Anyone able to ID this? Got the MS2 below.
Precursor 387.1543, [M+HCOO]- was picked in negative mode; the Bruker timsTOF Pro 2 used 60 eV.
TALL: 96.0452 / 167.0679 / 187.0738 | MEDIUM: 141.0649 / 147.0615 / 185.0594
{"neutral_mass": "342.1555", "precursor_ion": "C18H22F3N2O4-", "fragments": "187.0738 C10H10F3-; 185.0594 C10H8F3-; 167.0679 C10H9F2-; 147.0615 C10H8F-; 96.0452 C5H6NO-", "formula": "C17H21F3N2O2", "rdbe": "7", "groups": "amide; lactam; benzene ring; trifluoromethyl", "smiles": "CC(C)(CNC(=O)C1CCC(=O)NC1)c1cccc(C(F)(F)F)c1"}
